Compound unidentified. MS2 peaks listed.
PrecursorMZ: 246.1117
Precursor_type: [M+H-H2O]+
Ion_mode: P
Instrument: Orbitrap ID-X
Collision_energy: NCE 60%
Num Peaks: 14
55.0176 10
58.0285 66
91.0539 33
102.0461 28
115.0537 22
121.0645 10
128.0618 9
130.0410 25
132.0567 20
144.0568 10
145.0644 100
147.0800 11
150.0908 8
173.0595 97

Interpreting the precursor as [M+H-H2O]+ gives M = 246.1117 + 17.0033, i.e. 263.1150 Da.
Candidates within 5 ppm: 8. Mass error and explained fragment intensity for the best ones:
C9H18ClN5O2 +0.3 ppm, 52%
C8H18N5O3P +1.0 ppm, 93%
C14H17NO4 -2.9 ppm, 100%
C7H14FN7O3 +2.9 ppm, 78%
The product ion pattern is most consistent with C14H17NO4 (mass error -2.9 ppm, RDBE 7).
Fragment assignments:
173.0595 C11H9O2+, loss of C3H7NO
145.0644 C10H9O+, loss of C4H7NO2
130.0410 C9H6O+, loss of C5H10NO2
115.0537 C9H7+, loss of C5H9NO3
102.0461 C8H6+, loss of C6H10NO3
91.0539 C7H7+, loss of C7H9NO3; benzyl/tropylium
58.0285 C2H4NO+, loss of C12H12O2
Proposed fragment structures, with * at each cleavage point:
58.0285 *C(=O)N(*)C
These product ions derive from COc1ccc(C2C(C(=O)O)CCC(=O)N2C)cc1, molecular formula C14H17NO4.
